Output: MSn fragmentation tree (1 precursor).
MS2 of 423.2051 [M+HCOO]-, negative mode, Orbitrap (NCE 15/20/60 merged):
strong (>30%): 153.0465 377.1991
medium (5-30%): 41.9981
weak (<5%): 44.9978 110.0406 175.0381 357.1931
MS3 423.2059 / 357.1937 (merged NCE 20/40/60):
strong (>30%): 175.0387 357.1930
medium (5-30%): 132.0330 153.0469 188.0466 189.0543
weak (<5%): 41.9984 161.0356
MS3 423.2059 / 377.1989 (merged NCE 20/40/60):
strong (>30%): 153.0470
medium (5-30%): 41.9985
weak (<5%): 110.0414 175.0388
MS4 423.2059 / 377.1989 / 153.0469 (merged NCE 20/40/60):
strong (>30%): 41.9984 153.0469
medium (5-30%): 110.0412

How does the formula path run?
C20H28FN4O5-, minus CH3FO2 gives C19H25N4O3-
C20H28FN4O5-, minus CH2O2 gives C19H26FN4O3-, minus C12H20N2O2 gives C7H6FN2O-
FORMULA: C19H27FN4O3
SMILES: NC(=O)c1ccc(F)c(NC(=O)NCC2(N3CCOCC3)CCCCC2)c1
